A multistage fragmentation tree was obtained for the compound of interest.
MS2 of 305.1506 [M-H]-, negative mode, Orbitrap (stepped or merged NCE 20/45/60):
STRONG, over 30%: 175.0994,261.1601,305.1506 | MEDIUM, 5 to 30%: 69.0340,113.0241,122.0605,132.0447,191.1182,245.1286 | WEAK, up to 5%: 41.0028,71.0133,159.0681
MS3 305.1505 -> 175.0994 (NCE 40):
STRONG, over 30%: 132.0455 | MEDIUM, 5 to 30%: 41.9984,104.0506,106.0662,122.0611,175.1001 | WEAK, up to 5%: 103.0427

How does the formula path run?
C16H21N2O4- -(C5H8NO3)-> C11H13NO-
1. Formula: C16H22N2O4
2. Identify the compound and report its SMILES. O=C(O)CCCC(=O)Nc1ccc(CN2CCOCC2)cc1
3. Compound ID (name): 5-{[4-(morpholin-4-ylmethyl)phenyl]amino}-5-oxopentanoic acid
